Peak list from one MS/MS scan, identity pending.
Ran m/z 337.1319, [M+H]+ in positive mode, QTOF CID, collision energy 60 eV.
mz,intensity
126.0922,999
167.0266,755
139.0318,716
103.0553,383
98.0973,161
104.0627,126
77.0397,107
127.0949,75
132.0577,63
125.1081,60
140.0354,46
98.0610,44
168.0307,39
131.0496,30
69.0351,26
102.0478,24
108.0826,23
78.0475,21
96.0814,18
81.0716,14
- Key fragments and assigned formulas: 167.0266 C9H8ClO+, 139.0318 C8H8Cl+, 126.0922 C7H12NO+, 125.1081 C7H13N2+, 104.0627 C8H8+, 103.0553 C8H7+, 98.0973 C6H12N+, 77.0397 C6H5+
- Precursor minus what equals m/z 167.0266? C8H14N2O2
- Indicative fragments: 77.0397 = phenyl
- What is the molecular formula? C17H21ClN2O3
- Structural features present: amide; lactam; benzene ring; aryl chloride
- What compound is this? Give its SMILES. CC(CN1CCCC1=O)NC(=O)Cc1cc(Cl)cc2c1OCC2
